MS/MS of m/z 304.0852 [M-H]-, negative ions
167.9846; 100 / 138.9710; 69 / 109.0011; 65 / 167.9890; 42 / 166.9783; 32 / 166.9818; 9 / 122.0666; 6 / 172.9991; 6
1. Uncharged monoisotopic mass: 305.0922
2. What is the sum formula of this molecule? C11H14F3N5S
3. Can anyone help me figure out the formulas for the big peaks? 167.9846 C3HF3N3S-
4. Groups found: pyrazole; trifluoromethyl
5. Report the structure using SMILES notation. CCn1nc(C)c(CNc2nnc(C(F)(F)F)s2)c1C
6. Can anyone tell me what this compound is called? N-[(1-ethyl-3,5-dimethyl-1H-pyrazol-4-yl)methyl]-5-(trifluoromethyl)-1,3,4-thiadiazol-2-amine
7. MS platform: Bruker timsTOF Pro 2
8. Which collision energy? 40 eV
9. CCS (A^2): 168.3
